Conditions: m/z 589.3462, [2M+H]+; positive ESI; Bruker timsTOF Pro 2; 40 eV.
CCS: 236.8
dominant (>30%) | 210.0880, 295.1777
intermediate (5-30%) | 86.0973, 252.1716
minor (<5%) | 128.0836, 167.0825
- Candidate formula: C14H22N4O3
- Give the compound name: N-methyl-1-(2-methylpropyl)-N-[2-(1,2,4-oxadiazol-3-yl)ethyl]-5-oxopyrrolidine-3-carboxamide
- Compound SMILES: CC(C)CN1CC(C(=O)N(C)CCc2ncon2)CC1=O
